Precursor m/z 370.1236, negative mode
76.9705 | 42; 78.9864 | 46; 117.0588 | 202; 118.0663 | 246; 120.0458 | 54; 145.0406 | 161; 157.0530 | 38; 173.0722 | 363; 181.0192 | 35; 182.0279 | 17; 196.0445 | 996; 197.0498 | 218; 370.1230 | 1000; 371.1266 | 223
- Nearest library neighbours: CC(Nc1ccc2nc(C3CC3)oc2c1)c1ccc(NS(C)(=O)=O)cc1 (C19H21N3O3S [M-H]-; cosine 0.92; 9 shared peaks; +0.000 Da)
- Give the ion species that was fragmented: [M-H]-
- What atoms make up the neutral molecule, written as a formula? C19H21N3O3S
- Note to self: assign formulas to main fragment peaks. 196.0445 C9H10NO2S-; 173.0722 C10H9N2O-; 145.0406 C8H5N2O-; 118.0663 C8H8N-; 117.0588 C8H7N-
- DBE: 11
- SMILES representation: CC(Nc1ccc2oc(C3CC3)nc2c1)c1ccc(NS(C)(=O)=O)cc1
- Instrument: Bruker timsTOF Pro 2
- CE: stepped 20/40/60 eV
- Collision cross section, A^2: 206.5
